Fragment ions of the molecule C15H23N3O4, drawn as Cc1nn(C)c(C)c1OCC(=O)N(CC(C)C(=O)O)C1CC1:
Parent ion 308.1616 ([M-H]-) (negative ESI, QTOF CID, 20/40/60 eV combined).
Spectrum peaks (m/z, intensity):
moz <- c(98.0620, 110.0487, 125.0722, 142.0874, 164.1198, 222.1252, 308.1616)
i <- c(74, 293, 533, 298, 124, 999, 185)
